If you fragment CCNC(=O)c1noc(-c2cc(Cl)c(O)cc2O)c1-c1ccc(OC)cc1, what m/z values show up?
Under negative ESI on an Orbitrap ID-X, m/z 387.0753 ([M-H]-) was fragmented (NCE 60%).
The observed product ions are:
ms2 = [
    (124.9796, 77),
    (131.0373, 100),
    (168.9696, 37),
    (202.0744, 15),
    (210.0318, 7),
    (221.0477, 12),
    (272.9957, 18)
]
